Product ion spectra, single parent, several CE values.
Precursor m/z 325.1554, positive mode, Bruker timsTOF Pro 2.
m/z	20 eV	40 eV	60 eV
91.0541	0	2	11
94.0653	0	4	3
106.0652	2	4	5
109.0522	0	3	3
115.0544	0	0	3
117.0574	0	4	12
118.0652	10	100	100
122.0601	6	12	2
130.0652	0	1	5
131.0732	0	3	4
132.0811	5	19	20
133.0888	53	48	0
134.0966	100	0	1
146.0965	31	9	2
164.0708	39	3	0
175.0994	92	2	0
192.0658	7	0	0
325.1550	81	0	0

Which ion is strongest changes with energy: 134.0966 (C9H12N+) at the low end, 118.0652 (C8H8N+) at the high end.
Give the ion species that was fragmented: [M+H]+
Chemical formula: C19H20N2O3
SMILES: CC(=O)Nc1ccc(OCC(=O)N2c3ccccc3CC2C)cc1
